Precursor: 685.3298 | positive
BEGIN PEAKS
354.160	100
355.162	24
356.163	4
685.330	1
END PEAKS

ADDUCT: [2M+Na]+
NEUTRAL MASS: 331.1696
FORMULA: C18H22FN3O2
INSTRUMENT: Bruker timsTOF Pro 2
COLLISION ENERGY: 20 eV
CCS: 257.7
